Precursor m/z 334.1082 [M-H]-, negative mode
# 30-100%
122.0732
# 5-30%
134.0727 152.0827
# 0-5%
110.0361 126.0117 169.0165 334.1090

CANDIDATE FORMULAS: C18H19F2NOS (-0.2 ppm), C15H18ClN5O2 (+1.7 ppm), C13H22NO7P (+6.2 ppm), C12H18FN3O7 (+7.8 ppm), C18H14FN5O (-8.2 ppm); 68 CHNOPSFCl formulas within 10 ppm
FORMULA: C15H18ClN5O2
PRECURSOR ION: C15H17ClN5O2-
SMILES: Cc1nnc(C2OCCC2CNC(=O)c2cncc(Cl)c2C)[nH]1
INSTRUMENT: Bruker timsTOF Pro 2
COLLISION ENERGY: 40 eV
CCS: 177.5
